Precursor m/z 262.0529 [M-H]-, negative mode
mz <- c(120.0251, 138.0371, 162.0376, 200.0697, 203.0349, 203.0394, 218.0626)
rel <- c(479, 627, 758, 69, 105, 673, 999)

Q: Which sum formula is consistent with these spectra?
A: C13H10FNO4
Q: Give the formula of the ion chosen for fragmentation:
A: C13H9FNO4-
Q: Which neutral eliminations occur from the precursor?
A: CO2 (carbon dioxide) to 218.0626
Q: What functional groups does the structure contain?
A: carboxylic acid; amide; benzene ring; furan; aryl fluoride
Q: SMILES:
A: c1cc(F)ccc1C(=O)NCc1ccc(C(=O)O)o1
Q: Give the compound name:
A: 5-{[(4-fluorophenyl)formamido]methyl}furan-2-carboxylic acid
Q: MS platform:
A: Bruker timsTOF Pro 2
Q: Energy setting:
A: 20/40/60 eV combined
Q: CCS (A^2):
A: 164.3
